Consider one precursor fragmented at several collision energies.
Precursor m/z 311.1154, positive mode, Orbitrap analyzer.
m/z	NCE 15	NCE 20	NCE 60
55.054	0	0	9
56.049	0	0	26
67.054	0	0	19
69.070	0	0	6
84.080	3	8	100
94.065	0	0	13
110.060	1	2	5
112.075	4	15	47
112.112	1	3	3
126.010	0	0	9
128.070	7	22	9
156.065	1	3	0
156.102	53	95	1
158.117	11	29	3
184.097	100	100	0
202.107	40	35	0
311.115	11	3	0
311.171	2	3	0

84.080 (C5H10N+) becomes the base peak at high energy, while 184.097 (C9H14NO3+) holds that role at low energy.
Adduct: [M+H]+
Formula: C15H19ClN2O3
Smiles: CCOC(=O)C1CCN(C(=O)Nc2ccccc2Cl)CC1
